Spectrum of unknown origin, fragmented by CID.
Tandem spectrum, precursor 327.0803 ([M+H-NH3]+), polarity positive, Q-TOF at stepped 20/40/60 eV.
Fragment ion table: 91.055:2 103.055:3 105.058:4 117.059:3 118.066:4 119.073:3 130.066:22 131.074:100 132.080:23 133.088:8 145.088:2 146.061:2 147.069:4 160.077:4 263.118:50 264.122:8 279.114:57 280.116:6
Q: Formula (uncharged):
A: C17H17N3O3S
Q: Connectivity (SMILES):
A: N#Cc1cccc(OCCN2CCc3cc(S(N)(=O)=O)ccc32)c1
